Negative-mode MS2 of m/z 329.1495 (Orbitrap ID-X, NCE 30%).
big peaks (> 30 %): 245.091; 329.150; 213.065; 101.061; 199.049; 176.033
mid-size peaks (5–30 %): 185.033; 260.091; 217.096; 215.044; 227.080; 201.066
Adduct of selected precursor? [M-H]-. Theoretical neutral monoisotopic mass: 330.1555. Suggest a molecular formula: C16H21F3N2O2. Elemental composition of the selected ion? C16H20F3N2O2-. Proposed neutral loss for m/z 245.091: C5H8O. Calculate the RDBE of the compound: 6. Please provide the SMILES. FC(F)(F)c1ccc(N2CCOCC2)c(NC(=O)CC(C)C)c1.
